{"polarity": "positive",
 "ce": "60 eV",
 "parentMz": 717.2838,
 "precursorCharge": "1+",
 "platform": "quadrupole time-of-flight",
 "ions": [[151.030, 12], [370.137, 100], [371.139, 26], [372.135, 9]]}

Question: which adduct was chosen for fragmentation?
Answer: [2M+Na]+
Question: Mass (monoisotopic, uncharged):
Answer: 347.1468
Question: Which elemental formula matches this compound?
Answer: C18H22FN3OS
Question: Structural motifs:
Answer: urea, benzene ring, thiazole, aryl fluoride
Question: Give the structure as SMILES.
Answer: CN(Cc1nccs1)C(=O)NC(c1ccccc1F)C1CCCC1
